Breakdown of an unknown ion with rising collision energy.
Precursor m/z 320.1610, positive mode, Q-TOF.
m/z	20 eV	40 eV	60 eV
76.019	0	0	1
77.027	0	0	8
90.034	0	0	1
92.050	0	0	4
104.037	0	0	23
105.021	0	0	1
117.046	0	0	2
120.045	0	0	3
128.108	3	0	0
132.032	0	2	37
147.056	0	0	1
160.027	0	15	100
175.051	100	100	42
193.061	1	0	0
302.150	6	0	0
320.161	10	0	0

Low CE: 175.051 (C9H7N2O2+) most intense. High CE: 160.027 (C8H4N2O2+) most intense.
How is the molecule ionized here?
[M+H]+
Composition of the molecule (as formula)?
C16H21N3O4
Which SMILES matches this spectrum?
COc1cccn2ncc(C(=O)NCCC3(O)CCCOC3)c12
